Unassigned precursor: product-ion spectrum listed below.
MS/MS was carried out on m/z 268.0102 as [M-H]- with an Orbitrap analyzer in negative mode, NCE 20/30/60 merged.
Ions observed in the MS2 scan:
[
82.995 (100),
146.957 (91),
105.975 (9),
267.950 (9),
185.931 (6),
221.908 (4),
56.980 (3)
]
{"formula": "C11H11NO3S2", "smiles": "CN(c1ccc(O)cc1)S(=O)(=O)c1cccs1", "name": "N-(4-hydroxyphenyl)-N-methylthiophene-2-sulfonamide"}
